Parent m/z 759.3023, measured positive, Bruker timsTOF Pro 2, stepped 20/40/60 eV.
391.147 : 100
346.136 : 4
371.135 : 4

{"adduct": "[2M+Na]+", "formula": "C18H25FN2O3S", "smiles": "O=C(NC1CCCCC1F)c1ccc(S(=O)(=O)N2CCCCC2)cc1", "name": "rac-N-[(1R,2R)-2-fluorocyclohexyl]-4-(piperidine-1-sulfonyl)benzamide"}
